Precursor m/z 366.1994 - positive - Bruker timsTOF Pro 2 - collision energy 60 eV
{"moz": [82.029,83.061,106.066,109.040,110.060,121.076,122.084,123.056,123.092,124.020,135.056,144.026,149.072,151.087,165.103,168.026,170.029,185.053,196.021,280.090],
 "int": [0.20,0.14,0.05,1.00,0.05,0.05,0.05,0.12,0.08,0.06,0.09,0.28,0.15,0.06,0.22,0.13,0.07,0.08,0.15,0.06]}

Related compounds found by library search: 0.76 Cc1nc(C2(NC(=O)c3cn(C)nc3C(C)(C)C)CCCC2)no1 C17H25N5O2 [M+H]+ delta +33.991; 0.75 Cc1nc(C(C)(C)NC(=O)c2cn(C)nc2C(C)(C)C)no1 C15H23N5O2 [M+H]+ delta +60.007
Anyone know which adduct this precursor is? [M+H]+
So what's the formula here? C19H25F2N3O2
Structure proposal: Cn1cc(C(=O)Nc2cc(F)c(OC(C)(C)C)c(F)c2)c(C(C)(C)C)n1
